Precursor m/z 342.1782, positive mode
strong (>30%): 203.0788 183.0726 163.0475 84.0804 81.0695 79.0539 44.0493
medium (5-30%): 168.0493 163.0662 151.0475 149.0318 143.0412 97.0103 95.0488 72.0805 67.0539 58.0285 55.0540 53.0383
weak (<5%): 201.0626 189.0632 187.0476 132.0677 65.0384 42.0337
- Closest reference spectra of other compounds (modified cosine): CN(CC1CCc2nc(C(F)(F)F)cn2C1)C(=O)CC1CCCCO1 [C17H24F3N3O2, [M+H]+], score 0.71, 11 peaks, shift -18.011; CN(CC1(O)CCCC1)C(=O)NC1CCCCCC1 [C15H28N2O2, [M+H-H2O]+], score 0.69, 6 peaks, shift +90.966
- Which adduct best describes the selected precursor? [M+H]+
- Formula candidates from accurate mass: C17H22F3N3O (-1.7 ppm), C14H23N5O5 (+2.9 ppm), C12H28FN5OS2 (-3.0 ppm), C14H31NO4S2 (+4.3 ppm); 20 CHNOPSFCl formulas within 5 ppm
- Neutral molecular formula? C17H22F3N3O
- Exercise: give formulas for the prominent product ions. 203.0788 C9H10F3N2+; 183.0726 C9H9F2N2+; 81.0695 C6H9+; 79.0539 C6H7+; 44.0493 C2H6N+
- Determine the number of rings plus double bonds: 7
- Annotated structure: C#CCCCCC(=O)N(C)CC1CCc2nc(C(F)(F)F)cn2C1
- Which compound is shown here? N-methyl-N-{[2-(trifluoromethyl)-5H,6H,7H,8H-imidazo[1,2-a]pyridin-6-yl]methyl}hept-6-ynamide
- Instrument: Orbitrap ID-X
- CE: 60% (normalized)
